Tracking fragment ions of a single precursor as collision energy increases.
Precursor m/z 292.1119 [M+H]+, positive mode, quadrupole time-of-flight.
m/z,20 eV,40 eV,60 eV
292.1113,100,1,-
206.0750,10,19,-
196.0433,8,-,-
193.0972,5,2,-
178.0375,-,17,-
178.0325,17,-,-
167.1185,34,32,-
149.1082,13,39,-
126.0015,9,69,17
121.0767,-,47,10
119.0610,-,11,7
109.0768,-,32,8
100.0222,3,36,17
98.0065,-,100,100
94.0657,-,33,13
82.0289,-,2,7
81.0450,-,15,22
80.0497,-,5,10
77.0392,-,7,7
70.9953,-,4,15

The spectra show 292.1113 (C14H18N3O2S+) as the strongest signal at low energy, with 98.0065 (C4H4NS+) taking its place at high energy.
FRAGMENTS: 206.0750 C10H12N3S+; 178.0325 C9H8NOS+; 167.1185 C9H15N2O+; 149.1082 C9H13N2+; 126.0015 C5H4NOS+; 121.0767 C7H9N2+; 119.0610 C7H7N2+; 109.0768 C6H9N2+
FORMULA: C14H17N3O2S
SMILES: C1(c2cnn(CC)c2)OCCC1C(=O)Nc1ccsc1
